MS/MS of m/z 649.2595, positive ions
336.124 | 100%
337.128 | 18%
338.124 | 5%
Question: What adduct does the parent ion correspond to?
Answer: [2M+Na]+
Question: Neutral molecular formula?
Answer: C15H23NO4S
Question: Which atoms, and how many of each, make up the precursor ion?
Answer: C30H46N2NaO8S2+
Question: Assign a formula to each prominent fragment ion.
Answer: 336.124 C15H23NNaO4S+
Question: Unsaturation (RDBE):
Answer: 5
Question: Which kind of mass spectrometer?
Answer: Bruker timsTOF Pro 2
Question: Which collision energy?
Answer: 40 eV
Question: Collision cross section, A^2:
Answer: 251.0
